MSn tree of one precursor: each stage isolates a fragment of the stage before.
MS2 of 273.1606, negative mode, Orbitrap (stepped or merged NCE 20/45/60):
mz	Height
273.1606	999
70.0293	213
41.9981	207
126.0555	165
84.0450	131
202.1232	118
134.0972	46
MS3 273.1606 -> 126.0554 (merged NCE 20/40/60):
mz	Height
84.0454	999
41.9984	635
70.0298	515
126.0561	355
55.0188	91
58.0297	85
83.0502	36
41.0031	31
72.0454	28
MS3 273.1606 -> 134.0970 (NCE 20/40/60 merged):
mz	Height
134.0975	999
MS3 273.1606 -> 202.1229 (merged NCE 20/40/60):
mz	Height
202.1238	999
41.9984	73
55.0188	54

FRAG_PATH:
C16H21N2O2- -(C10H13N)-> C6H8NO2-
C16H21N2O2- -(C7H9NO2)-> C9H12N-
C16H21N2O2- -(C3H5NO)-> C13H16NO-
Adduct: [M-H]-
Formula: C16H22N2O2
Smiles: CCc1cc(NC(=O)C2(C)CCC(=O)NC2)ccc1C
